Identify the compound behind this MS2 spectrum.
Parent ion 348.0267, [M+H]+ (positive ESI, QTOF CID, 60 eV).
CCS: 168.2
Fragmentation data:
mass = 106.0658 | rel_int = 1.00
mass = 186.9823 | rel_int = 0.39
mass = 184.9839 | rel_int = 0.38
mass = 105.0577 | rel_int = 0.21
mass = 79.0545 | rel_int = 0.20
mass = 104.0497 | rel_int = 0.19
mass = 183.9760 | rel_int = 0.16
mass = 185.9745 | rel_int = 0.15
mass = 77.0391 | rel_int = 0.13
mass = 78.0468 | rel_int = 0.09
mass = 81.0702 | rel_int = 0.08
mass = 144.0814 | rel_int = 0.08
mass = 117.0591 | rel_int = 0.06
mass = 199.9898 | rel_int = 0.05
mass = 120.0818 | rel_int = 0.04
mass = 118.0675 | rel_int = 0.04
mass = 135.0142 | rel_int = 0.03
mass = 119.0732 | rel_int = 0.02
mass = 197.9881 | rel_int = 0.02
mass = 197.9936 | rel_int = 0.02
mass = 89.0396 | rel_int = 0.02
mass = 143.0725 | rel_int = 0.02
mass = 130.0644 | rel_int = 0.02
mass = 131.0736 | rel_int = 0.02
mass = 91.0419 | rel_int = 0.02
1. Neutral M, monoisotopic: 347.0191
2. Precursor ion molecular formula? C13H19BrNO3S+
3. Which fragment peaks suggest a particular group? 77.0391 = phenyl
4. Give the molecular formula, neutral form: C13H18BrNO3S
5. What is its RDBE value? 5
6. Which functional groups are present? aniline nitrogen, sulfonamide, benzene ring, aryl bromide
7. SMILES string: Cc1cc(Br)ccc1NS(=O)(=O)CC1CCCCO1
